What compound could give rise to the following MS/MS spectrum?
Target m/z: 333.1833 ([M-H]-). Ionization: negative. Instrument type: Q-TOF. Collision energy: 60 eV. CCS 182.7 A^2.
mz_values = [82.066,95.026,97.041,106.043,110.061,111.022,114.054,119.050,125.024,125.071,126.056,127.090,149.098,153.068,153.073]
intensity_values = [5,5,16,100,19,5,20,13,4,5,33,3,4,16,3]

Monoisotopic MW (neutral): 334.1893
What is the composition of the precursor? C18H25N2O4-
Annotate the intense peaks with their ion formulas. 153.068 C7H9N2O2-, 126.056 C6H8NO2-, 119.050 C8H7O-, 114.054 C5H8NO2-, 111.022 C4H3N2O2-, 110.061 C6H8NO-, 106.043 C7H6O-, 97.041 C4H5N2O-
Deduce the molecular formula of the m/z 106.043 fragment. C7H6O-
Loss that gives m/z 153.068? C11H16O2
What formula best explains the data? C18H26N2O4
Assigned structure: CC(C)Oc1ccc(CCNC(=O)CN2CCCC2C(=O)O)cc1
Identify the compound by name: 1-[({2-[4-(propan-2-yloxy)phenyl]ethyl}carbamoyl)methyl]pyrrolidine-2-carboxylic acid
